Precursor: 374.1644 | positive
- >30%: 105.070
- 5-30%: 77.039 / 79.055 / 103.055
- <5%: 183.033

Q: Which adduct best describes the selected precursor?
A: [M+H]+
Q: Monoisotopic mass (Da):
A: 373.1557
Q: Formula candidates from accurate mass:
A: C10H27N7O4S2 (+1.4 ppm), C20H24ClN3O2 (+3.8 ppm), C15H25Cl2N7 (+6.1 ppm); 73 CHNOPSFCl formulas within 10 ppm
Q: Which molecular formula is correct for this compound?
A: C20H24ClN3O2
Q: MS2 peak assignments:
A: 105.070 C8H9+, 103.055 C8H7+, 79.055 C6H7+, 77.039 C6H5+
Q: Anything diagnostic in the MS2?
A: 77.039 = phenyl
Q: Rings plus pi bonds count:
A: 10
Q: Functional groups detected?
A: amide; benzene ring; pyridine; morpholine; aryl chloride
Q: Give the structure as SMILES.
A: CCN(Cc1ccccc1C)c1ncc(C(=O)N2CCOCC2)cc1Cl
Q: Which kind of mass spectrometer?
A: Bruker timsTOF Pro 2
Q: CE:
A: 60 eV
Q: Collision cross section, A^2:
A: 192.2
